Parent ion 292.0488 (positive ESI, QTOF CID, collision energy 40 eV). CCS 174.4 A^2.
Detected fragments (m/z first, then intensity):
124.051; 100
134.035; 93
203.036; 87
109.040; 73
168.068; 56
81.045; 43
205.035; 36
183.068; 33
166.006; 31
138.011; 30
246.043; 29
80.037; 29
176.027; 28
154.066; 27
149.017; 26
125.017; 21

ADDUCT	[M+H]+
PRECURSOR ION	C13H11ClN3O3+
FRAGMENTS	166.006 C8H5ClNO+, 134.035 C6H4N3O+, 124.051 C5H6N3O+, 109.040 C5H5N2O+, 81.045 C4H5N2+
DIAGNOSTIC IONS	125.017 = chlorobenzyl
FORMULA	C13H10ClN3O3
RDBE	10
GROUPS	carboxylic acid; amide; benzene ring; aryl chloride
NAME	2-(4-chlorophenyl)-2-[(pyridazin-4-yl)formamido]acetic acid
SMILES	O=C(NC(C(=O)O)c1ccc(Cl)cc1)c1ccnnc1
